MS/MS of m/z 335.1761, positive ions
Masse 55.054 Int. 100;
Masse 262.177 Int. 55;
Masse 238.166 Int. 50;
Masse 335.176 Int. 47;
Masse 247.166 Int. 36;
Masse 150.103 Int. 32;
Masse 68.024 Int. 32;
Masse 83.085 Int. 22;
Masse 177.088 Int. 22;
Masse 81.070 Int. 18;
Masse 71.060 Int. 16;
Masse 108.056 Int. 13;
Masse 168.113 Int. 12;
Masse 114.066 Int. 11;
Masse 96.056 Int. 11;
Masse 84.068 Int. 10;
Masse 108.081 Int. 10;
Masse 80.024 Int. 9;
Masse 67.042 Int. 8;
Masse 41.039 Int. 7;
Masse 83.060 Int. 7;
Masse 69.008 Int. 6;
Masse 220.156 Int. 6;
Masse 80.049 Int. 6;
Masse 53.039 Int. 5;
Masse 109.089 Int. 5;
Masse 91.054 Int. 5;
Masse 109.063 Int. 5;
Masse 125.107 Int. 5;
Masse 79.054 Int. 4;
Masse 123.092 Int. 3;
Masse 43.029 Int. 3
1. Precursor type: [M+H]+
2. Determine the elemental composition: C14H22N8S
3. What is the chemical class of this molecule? Aminotriazines
4. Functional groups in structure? thioether
5. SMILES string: CSc1ncn(-c2nc(N(C)C)nc(N3CCCCCC3)n2)n1
6. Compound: 4-(AZEPAN-1-YL)-N,N-DIMETHYL-6-[3-(METHYLSULFANYL)-1H-1,2,4-TRIAZOL-1-YL]-1,3,5-TRIAZIN-2-AMINE
7. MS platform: Orbitrap ID-X, MSn scans merged into one pseudo-MS2
8. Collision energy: merged NCE 20/40/45/60
